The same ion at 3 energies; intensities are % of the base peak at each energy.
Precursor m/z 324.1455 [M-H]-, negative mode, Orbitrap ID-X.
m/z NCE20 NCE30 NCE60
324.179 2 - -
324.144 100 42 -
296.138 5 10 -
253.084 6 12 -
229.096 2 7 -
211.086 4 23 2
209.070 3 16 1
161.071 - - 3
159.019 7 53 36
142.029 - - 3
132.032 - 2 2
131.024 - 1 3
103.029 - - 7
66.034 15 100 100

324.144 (C17H18N5O2-) dominates at low energy and 66.034 (C4H4N-) at high energy.
{"fragments": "66.034 C4H4N-", "formula": "C17H19N5O2", "smiles": "CC(C)n1nnc2ccc(NC(=O)CCn3cccc3)cc2c1=O"}
